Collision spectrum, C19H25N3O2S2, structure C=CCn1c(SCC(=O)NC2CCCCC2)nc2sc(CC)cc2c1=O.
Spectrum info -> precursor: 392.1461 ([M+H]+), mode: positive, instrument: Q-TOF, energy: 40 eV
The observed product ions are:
+++, >30%: [166.033 293.042 [C13H13N2O2S2+]]
++, 5-30%: [194.028 206.064 252.002 [C10H8N2O2S2+] 253.010 [C10H9N2O2S2+] 265.046 [C12H13N2OS2+] 295.038]
CCS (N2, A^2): 200.0
